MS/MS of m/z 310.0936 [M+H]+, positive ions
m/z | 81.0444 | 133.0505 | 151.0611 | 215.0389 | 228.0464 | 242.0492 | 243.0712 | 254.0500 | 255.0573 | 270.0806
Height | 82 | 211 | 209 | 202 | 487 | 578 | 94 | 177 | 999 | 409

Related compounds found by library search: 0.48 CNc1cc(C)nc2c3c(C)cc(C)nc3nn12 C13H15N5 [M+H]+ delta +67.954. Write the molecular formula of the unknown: C13H13F2N5S. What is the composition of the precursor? C13H14F2N5S+. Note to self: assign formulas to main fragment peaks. 270.0806 C13H12N5S+; 255.0573 C12H9N5S+; 254.0500 C12H8N5S+; 242.0492 C11H8N5S+; 228.0464 C11H8N4S+; 215.0389 C10H7N4S+; 81.0444 C4H5N2+. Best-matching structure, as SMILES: CCc1cc2c(Nc3cnn(C)c3C(F)F)ncnc2s1. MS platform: Orbitrap ID-X. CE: NCE 60%.
